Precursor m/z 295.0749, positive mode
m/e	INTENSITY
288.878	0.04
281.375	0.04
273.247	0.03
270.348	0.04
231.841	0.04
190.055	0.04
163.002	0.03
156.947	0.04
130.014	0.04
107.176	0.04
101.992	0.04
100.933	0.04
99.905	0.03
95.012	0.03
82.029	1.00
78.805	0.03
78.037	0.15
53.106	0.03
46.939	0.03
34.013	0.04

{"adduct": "[M+H]+", "neutral_mass": "294.0674", "candidate_formulas": "C13H14N2O4S (+0.7 ppm), C13H11F5O2 (-1.0 ppm), C10H18ClF3O2S (+2.8 ppm), C10H12F2N2O6 (+4.4 ppm), C15H15ClO4 (+5.9 ppm); 57 CHNOPSFCl formulas within 10 ppm", "formula": "C13H14N2O4S", "fragments": "95.012 C5H3O2+, 82.029 C4H4NO+", "smiles": "CCS(=O)(=O)c1ccc(NC(=O)c2cc(C)no2)cc1", "instrument": "Bruker timsTOF Pro 2", "collision_energy": "60 eV", "ccs": "188.3"}
